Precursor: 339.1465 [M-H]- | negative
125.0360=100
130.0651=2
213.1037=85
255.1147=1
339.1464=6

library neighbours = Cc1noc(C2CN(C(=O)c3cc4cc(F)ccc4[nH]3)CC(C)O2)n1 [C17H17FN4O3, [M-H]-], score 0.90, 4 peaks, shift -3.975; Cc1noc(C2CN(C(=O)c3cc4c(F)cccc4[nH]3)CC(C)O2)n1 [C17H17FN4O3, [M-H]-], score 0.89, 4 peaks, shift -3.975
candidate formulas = C18H20N4O3 (+0.7 ppm), C13H20F4N4O2 (+4.5 ppm), C18H23ClF2N2 (+5.9 ppm), C13H26FN2O5P (-7.5 ppm); 51 CHNOPSFCl formulas within 10 ppm
formula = C18H20N4O3
fragments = 213.1037 C13H13N2O-; 125.0360 C5H5N2O2-
smiles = Cc1ccc2cc(C(=O)N3CC(C)OC(c4nc(C)no4)C3)[nH]c2c1
instrument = Bruker timsTOF Pro 2
collision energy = 20 eV
ccs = 190.4
